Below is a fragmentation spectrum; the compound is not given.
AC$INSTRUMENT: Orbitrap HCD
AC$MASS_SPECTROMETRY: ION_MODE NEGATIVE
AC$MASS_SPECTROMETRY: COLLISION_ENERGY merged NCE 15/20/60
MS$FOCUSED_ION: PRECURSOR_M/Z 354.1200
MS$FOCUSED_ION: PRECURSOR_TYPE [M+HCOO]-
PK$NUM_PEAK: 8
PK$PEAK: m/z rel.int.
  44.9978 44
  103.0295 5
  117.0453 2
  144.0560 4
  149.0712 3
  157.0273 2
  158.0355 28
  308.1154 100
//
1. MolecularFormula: C16H15N5O2
2. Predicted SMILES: COc1cc(N2CCN(c3ccc(C#N)cn3)CC2=O)ccn1
